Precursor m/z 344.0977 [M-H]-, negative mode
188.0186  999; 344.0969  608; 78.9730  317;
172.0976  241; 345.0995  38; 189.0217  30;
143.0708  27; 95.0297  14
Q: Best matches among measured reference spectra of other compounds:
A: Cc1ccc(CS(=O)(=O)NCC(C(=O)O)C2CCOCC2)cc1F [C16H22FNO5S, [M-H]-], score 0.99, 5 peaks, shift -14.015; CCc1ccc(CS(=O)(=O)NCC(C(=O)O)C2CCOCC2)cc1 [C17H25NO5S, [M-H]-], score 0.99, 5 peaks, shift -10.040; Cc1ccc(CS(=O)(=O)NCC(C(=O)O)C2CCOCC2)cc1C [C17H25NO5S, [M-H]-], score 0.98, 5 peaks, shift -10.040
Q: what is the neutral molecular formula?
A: C15H20FNO5S
Q: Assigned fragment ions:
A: 188.0186 C7H7FNO2S-; 172.0976 C8H14NO3-; 78.9730 HNO2S-
Q: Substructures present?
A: carboxylic acid; sulfonamide; benzene ring; aryl fluoride
Q: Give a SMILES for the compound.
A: O=C(O)C(CNS(=O)(=O)Cc1cccc(F)c1)C1CCOCC1
Q: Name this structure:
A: 3-[(3-fluorophenyl)methanesulfonamido]-2-(oxan-4-yl)propanoic acid
Q: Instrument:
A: Bruker timsTOF Pro 2
Q: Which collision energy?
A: 20/40/60 eV combined
Q: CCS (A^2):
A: 176.8
